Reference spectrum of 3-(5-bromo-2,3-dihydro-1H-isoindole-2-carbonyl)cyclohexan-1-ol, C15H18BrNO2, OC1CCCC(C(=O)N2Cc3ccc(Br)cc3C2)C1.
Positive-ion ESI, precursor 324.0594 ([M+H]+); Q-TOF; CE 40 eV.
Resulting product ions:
strong (>30%): 223.971 [C9H7BrNO+]
medium (5-30%): 117.058 [C8H7N+] 168.965 [C7H6Br+] 196.961 306.049 [C15H17BrNO+]
weak (<5%): 195.977 [C8H7BrN+]
